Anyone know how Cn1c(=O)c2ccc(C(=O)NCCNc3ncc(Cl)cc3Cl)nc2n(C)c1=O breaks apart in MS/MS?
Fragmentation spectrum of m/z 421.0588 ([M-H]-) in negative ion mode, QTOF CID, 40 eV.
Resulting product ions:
strong (>30%): 160.9672 190.0618
medium (5-30%): 283.0886 124.9916 133.0405 219.0870
weak (<5%): 133.0477 283.0971 153.0512 204.0783 135.0555 228.0792 229.9882 136.0186 136.0243 240.0822 135.0578
CCS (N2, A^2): 198.1
